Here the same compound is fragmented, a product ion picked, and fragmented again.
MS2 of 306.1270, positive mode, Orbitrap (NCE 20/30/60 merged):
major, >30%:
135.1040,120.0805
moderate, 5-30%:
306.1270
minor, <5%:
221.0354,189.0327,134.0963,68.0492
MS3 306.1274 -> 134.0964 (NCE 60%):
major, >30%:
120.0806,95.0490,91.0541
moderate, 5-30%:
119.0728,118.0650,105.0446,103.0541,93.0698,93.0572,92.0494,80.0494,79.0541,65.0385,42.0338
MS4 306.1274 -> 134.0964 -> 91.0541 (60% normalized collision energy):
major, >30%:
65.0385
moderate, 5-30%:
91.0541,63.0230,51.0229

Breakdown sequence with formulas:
C15H20N3O2S+ -(C6H8N2O2S)-> C9H12N+ -(C2H5N)-> C7H7+
ADDUCT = [M+H]+
FORMULA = C15H19N3O2S
SMILES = CCc1cccc(C)c1NS(=O)(=O)c1cnc2n1CCC2
NAME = N-(2-ethyl-6-methylphenyl)-5H,6H,7H-pyrrolo[1,2-a]imidazole-3-sulfonamide
